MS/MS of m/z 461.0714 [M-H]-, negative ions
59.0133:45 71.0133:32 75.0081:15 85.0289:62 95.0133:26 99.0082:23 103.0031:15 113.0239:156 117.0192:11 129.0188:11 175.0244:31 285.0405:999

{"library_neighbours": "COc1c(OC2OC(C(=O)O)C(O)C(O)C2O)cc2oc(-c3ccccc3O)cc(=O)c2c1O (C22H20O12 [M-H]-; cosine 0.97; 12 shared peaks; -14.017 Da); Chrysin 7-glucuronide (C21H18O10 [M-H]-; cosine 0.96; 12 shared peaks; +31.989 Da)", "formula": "C21H18O12", "precursor_ion": "C21H17O12-", "fragments": "285.0405 C15H9O6-; 175.0244 C6H7O6-; 113.0239 C5H5O3-; 85.0289 C4H5O2-; 71.0133 C3H3O2-; 59.0133 C2H3O2-", "class": "Phenylpropanoids and polyketides / Flavonoids", "np_class": "Shikimates and Phenylpropanoids > Flavonoids", "smiles": "O=C(O)C1OC(Oc2c(-c3ccc(O)cc3)oc3cc(O)cc(O)c3c2=O)C(O)C(O)C1O", "name": "Kaempferol 3-O-glucuronide", "reported_from": "Centella asiatica, Phaseolus vulgaris, Foeniculum vulgare, Centella erecta, among others", "instrument": "Orbitrap ID-X", "collision_energy": "NCE 30%"}
